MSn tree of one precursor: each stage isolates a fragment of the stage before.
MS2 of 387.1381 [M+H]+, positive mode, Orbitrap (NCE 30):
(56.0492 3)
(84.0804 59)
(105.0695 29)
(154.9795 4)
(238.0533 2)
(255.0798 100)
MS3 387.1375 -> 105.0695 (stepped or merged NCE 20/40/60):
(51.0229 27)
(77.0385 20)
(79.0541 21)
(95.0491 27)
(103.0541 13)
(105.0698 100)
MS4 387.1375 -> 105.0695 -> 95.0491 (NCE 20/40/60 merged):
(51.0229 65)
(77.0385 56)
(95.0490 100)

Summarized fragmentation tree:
C20H23N2O4S+ -(C12H14N2O4S)-> C8H9+
1. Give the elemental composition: C20H22N2O4S
2. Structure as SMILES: O=C(O)c1ccc(C(=O)NC2CCN(C(=O)CCc3ccccc3)CC2)s1
3. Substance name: 5-{[1-(3-phenylpropanoyl)piperidin-4-yl]carbamoyl}thiophene-2-carboxylic acid
